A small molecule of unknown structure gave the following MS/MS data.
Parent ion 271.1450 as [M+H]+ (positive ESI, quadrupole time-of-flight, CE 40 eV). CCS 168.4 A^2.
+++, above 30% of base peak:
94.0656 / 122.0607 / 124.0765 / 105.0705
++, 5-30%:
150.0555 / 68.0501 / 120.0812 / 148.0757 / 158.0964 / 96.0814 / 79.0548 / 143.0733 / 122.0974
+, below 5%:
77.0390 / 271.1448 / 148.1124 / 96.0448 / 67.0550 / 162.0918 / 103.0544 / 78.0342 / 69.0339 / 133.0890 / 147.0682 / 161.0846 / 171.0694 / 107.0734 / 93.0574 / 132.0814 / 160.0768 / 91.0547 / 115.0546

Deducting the [M+H]+ adduct from the precursor gives 271.1450 - 1.0073 = 270.1377 Da.
Searched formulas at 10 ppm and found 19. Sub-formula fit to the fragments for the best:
C13H19FN2O3 -0.9 ppm, 96%
C16H18N2O2 +3.3 ppm, 100%
C9H15FN8O +9.0 ppm, 97%
Chosen: C16H18N2O2. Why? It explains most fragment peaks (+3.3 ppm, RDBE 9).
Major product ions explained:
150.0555 C8H8NO2+, loss of C8H11N
124.0765 C7H10NO+, loss of C9H9NO
122.0607 C7H8NO+, loss of C9H11NO
120.0812 C8H10N+, loss of C8H9NO2
105.0705 C8H9+, loss of C8H10N2O2
94.0656 C6H8N+, loss of C10H11NO2
68.0501 C4H6N+, loss of C12H13NO2
Matched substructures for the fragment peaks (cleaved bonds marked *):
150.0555 *C(=O)c1oc(C2CC2)nc1C
124.0765 *c1oc(C2CC2)nc1C
122.0607 *c1oc(C2CC2)nc1C
120.0812 *Nc1cccc(C)c1C
Match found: C16H18N2O2 / Cc1cccc(NC(=O)c2oc(C3CC3)nc2C)c1C
